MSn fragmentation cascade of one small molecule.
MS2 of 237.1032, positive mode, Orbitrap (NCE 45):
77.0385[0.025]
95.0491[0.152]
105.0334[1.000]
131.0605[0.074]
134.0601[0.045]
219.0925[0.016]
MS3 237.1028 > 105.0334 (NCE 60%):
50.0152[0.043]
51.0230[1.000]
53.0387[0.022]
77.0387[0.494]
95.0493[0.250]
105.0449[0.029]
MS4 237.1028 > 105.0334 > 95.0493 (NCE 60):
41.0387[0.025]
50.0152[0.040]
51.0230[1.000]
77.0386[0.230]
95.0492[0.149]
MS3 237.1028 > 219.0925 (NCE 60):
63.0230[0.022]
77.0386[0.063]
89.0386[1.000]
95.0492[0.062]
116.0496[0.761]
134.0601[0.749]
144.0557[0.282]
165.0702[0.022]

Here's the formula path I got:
C15H13N2O+ -(C8H8N2)-> C7H5O+
C15H13N2O+ -(H2O)-> C15H11N2+
{"adduct": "[M+H]+", "formula": "C15H12N2O", "class": "Indoles", "name": "N-(1H-indol-5-yl)benzamide", "smiles": "O=C(Nc1ccc2[nH]ccc2c1)c1ccccc1"}
